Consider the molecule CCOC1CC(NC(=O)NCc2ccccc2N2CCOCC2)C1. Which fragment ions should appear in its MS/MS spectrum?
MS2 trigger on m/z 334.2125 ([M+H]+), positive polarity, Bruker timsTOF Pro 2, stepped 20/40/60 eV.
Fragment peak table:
91.055	7	C7H7+
117.059	6	C8H7N+
118.066	19	C8H8N+
120.082	11	C8H10N+
130.066	4	C9H8N+
131.074	7	C9H9N+
132.081	6	C9H10N+
133.089	4	C9H11N+
134.097	2	C9H12N+
146.097	20	C10H12N+
148.113	19	C10H14N+
164.108	24	C10H14NO+
176.108	100	C11H14NO+
219.114	65	C12H15N2O2+
334.213	32	C18H28N3O3+
Collision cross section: 184.1
